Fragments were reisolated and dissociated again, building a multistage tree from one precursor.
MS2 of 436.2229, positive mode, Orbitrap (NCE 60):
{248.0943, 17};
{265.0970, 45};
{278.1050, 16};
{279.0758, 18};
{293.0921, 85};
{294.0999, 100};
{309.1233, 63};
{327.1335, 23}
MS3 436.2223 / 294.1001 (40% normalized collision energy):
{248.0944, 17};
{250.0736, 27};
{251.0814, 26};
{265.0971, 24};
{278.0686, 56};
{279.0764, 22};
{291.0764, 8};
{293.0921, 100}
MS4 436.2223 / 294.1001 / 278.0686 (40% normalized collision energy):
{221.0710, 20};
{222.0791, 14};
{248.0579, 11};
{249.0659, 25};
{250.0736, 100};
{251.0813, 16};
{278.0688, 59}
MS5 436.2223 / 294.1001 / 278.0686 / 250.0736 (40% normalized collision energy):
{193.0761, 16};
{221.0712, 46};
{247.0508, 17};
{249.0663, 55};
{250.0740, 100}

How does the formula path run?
C25H30N3O4+, minus C8H16NO gives C17H14N2O3+, minus CH4 gives C16H10N2O3+, minus CO gives C15H10N2O2+
1. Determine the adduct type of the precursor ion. [M+H]+
2. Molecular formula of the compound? C25H29N3O4
3. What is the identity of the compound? 6,7-DIMETHOXY-N-(4-METHOXYPHENYL)-2-(3-METHYLPIPERIDINE-1-CARBONYL)QUINOLIN-4-AMINE
4. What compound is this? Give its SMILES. COc1ccc(Nc2cc(C(=O)N3CCCC(C)C3)nc3cc(OC)c(OC)cc23)cc1
